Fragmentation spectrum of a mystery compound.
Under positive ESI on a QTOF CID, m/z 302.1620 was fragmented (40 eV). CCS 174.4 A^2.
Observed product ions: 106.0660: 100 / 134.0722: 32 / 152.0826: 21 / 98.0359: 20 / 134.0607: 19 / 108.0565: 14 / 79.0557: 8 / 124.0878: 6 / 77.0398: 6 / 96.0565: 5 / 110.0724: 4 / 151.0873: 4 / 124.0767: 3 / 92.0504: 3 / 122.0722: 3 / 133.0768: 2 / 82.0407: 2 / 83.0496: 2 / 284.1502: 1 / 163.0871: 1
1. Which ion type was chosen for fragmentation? [M+H]+
2. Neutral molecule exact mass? 301.1539
3. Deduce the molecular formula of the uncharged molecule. C15H19N5O2
4. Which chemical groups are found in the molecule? amide, pyridine
5. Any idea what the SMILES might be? Cc1ccc(C(=O)NCC2CCC(c3ncn[nH]3)O2)nc1C
